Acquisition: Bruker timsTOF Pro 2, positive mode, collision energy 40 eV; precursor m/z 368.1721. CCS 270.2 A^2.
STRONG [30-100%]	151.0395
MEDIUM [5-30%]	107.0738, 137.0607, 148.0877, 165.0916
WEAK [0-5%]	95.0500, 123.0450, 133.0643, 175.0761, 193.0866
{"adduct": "[M+H]+", "neutral_mass": "367.1644", "precursor_ion": "C19H22N5O3+", "fragments": "193.0866 C11H13O3+, 165.0916 C10H13O2+, 151.0395 C8H7O3+, 137.0607 C8H9O2+, 107.0738 C7H9N+, 95.0500 C6H7O+", "formula": "C19H21N5O3", "rdbe": "12", "groups": "amide, methoxy, benzene ring", "name": "4-methoxy-N-[2-methyl-5-(1H-1,2,3,4-tetrazol-1-yl)phenyl]-2-propoxybenzamide", "smiles": "CCCOc1cc(OC)ccc1C(=O)Nc1cc(-n2cnnn2)ccc1C"}
